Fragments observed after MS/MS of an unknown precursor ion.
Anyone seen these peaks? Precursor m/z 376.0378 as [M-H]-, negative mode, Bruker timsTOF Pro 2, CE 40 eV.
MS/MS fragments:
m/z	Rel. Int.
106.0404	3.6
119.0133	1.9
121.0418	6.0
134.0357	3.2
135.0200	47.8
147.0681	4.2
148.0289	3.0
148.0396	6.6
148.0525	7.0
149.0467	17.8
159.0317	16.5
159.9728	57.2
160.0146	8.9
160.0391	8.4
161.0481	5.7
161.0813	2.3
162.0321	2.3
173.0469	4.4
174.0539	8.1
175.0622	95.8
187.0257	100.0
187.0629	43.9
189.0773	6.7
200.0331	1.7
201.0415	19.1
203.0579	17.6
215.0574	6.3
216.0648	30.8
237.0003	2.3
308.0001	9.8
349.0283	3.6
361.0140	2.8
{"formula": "C16H13Cl2N5O2", "name": "1-(3,4-dichlorophenyl)-3-({3-methyl-[1,2]oxazolo[5,4-d]pyrimidin-4-yl}amino)pyrrolidin-2-one", "smiles": "Cc1noc2ncnc(NC3CCN(c4ccc(Cl)c(Cl)c4)C3=O)c12"}
